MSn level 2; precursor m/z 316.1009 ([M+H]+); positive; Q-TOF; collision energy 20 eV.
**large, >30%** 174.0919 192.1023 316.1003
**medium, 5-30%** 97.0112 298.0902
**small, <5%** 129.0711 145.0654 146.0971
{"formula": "C17H17NO3S", "smiles": "O=C(O)C1CN(C(=O)Cc2ccsc2)CC1c1ccccc1"}
